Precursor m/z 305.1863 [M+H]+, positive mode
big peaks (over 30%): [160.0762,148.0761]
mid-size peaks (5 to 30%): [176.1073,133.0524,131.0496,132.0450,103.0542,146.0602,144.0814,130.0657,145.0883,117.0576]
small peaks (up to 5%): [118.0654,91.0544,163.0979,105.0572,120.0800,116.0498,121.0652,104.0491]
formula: C17H24N2O3
rdbe: 7
name: 2-(8-methoxy-1,2,3,4-tetrahydroquinolin-1-yl)-1-(2-methylmorpholin-4-yl)ethan-1-one
smiles: COc1cccc2c1N(CC(=O)N1CCOC(C)C1)CCC2
instrument: Bruker timsTOF Pro 2
collision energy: 60 eV
ccs: 172.5
